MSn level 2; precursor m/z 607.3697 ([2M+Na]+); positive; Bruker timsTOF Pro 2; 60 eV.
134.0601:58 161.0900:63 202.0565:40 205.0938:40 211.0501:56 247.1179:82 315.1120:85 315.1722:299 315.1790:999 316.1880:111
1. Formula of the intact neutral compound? C15H24N4O2
2. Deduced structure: C1CC(c2nc(C3CC3(C)C)no2)CCN1C(=O)N(C)C
